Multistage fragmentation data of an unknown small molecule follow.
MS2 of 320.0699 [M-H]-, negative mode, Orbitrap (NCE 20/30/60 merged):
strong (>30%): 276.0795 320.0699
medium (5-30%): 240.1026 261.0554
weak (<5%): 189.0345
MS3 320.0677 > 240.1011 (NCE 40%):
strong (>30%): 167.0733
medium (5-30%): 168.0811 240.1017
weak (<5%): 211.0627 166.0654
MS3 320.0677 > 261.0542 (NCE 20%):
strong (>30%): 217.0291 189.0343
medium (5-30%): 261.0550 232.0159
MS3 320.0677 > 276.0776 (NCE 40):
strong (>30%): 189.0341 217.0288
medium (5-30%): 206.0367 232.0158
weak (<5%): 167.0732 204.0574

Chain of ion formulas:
C16H15ClNO4- -(CHClO2)-> C15H14NO2-
C16H15ClNO4- -(C2H3O2)-> C14H12ClNO2-
C16H15ClNO4- -(CO2)-> C15H15ClNO2-
Q: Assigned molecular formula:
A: C16H16ClNO4
Q: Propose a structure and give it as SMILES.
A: Cc1c(C(=O)OCC)cc(-c2cc(Cl)ccc2C(=O)O)n1C
